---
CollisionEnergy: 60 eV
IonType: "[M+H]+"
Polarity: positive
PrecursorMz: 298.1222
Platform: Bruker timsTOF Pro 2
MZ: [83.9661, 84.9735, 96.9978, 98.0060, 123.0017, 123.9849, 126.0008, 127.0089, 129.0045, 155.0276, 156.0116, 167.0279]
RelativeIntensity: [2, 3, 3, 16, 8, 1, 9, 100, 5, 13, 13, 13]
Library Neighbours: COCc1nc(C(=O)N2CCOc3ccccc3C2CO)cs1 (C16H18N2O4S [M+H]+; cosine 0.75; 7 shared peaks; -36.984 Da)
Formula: C13H19N3O3S
Smiles: COCc1nc(C(=O)N2CCNC(=O)C2C(C)C)cs1
